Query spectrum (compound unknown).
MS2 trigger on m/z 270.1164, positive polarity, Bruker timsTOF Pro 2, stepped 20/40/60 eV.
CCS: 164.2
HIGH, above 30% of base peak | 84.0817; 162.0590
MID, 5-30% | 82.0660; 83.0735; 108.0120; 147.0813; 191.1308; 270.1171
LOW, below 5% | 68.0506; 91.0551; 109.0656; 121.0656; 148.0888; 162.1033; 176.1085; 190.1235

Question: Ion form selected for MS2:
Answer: [M+H]+
Question: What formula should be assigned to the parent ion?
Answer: C13H20NO3S+
Question: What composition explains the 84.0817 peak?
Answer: C5H10N+
Question: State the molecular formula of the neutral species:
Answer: C13H19NO3S
Question: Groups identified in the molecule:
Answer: methoxy, sulfonamide, benzene ring, piperidine
Question: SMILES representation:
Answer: COc1ccc(C2CCN(S(C)(=O)=O)CC2)cc1
